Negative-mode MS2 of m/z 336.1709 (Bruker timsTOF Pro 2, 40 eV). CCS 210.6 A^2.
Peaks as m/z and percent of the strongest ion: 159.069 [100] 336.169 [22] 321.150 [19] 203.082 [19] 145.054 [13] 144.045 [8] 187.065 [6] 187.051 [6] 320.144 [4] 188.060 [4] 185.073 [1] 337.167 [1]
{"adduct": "[M-H]-", "neutral_mass": "337.1790", "fragments": "321.150 C19H19N3O2-; 203.082 C11H11N2O2-; 159.069 C10H9NO-; 145.054 C9H7NO-; 144.045 C9H6NO-", "neutral_losses": "CH3 (a methyl radical) to 321.150", "formula": "C20H23N3O2", "smiles": "Cc1ccc(C(C)(C)NC(=O)c2ccc3c(c2)C(C)(C)C(=O)N3)cn1", "name": "3,3-dimethyl-N-[2-(6-methylpyridin-3-yl)propan-2-yl]-2-oxo-2,3-dihydro-1H-indole-5-carboxamide"}
